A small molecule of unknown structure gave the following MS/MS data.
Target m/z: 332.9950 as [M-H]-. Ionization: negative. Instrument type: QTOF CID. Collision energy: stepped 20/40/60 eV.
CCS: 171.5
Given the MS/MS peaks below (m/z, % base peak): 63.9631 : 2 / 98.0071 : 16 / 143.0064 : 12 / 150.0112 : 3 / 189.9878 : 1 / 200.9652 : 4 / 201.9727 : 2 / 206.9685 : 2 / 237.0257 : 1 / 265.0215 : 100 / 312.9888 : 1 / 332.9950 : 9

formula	C12H12ClFN2O2S2
smiles	Cc1cnc(CNS(=O)(=O)Cc2cc(Cl)ccc2F)s1
